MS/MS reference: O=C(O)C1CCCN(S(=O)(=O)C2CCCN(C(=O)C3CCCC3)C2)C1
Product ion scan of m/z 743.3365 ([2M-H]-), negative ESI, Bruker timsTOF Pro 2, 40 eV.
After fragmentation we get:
strong (>30%): 371.1647
medium (5-30%): 242.0851 327.1750
